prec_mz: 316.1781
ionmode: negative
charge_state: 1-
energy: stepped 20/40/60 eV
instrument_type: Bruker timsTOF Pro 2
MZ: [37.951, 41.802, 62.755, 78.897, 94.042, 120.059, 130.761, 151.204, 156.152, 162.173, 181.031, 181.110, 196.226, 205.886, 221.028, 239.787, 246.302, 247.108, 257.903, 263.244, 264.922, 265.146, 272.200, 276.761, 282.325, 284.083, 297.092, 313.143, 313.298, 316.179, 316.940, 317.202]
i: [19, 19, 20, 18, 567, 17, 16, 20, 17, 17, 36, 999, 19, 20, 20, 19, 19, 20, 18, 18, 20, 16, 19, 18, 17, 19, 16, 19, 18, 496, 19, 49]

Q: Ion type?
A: [M-H]-
Q: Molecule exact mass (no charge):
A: 317.1852
Q: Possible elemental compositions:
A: C16H23N5O2 (+0.6 ppm), C13H27ClF3N3 (+2.6 ppm), C11H24ClN9 (+3.3 ppm), C10H25F2N5O4 (-6.6 ppm); 15 CHNOPSFCl formulas within 10 ppm
Q: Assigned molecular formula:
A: C16H23N5O2
Q: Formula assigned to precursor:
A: C16H22N5O2-
Q: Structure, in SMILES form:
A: CCCc1[nH]ccc1C(=O)N(C)CC1OCCC1c1ncn[nH]1
